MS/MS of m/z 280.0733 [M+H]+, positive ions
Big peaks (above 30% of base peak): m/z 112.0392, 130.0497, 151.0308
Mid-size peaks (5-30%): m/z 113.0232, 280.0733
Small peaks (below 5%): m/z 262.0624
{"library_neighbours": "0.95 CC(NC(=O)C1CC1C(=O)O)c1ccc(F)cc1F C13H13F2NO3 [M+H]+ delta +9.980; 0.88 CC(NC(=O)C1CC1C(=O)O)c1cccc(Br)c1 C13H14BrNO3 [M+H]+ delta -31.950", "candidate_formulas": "C14H14ClNO3 (-0.7 ppm), C9H15Cl2N5O (+2.4 ppm), C9H14ClF4NO2 (+4.0 ppm); 21 CHNOPSFCl formulas within 5 ppm", "formula": "C14H14ClNO3", "fragments": "151.0308 C9H8Cl+; 130.0497 C5H8NO3+; 113.0232 C5H5O3+; 112.0392 C5H6NO2+", "smiles": "O=C(O)C1CC1C(=O)NC1CCc2c(Cl)cccc21", "instrument": "Orbitrap ID-X", "collision_energy": "15% (normalized)"}
